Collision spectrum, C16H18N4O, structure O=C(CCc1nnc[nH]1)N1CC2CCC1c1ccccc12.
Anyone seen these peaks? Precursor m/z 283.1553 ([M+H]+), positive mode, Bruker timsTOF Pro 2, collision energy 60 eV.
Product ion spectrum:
70.041 (2, C2H4N3+), 91.055 (2, C7H7+), 96.056 (48, C4H6N3+), 102.047 (3, C8H6+), 115.055 (10, C9H7+), 124.051 (6, C5H6N3O+), 127.055 (18, C10H7+), 128.063 (100, C10H8+), 141.070 (5, C11H9+), 143.086 (6, C11H11+)
